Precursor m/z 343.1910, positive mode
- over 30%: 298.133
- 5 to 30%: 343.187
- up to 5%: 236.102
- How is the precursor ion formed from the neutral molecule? [M+H]+
- What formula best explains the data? C14H26N6O2S
- Interpreted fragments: 298.133 C12H20N5O2S+
- What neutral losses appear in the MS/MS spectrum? C2H7N (dimethylamine or ethylamine) to 298.133
- Compute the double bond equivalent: 5
- What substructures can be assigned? sulfonamide, piperidine, pyrimidine
- Inferred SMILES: Cc1cc(N2CCCCC2)nc(NCCNS(=O)(=O)N(C)C)n1
- Instrument: Orbitrap ID-X
- Which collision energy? NCE 20%
